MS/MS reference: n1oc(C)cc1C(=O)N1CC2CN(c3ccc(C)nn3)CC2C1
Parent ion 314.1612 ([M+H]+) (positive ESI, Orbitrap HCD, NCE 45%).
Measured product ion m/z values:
# Tall (above 30% of base peak)
122.0712 [C6H8N3+], 160.0869 [C9H10N3+], 205.1448 [C11H17N4+], 314.1611 [C16H20N5O2+]
# Medium (5-30%)
44.0496 [C2H6N+], 95.0603 [C5H7N2+], 110.0712 [C5H8N3+], 124.0869 [C6H10N3+], 136.0869 [C7H10N3+], 162.1026 [C9H12N3+], 172.0869 [C10H10N3+], 231.1242 [C12H15N4O+]
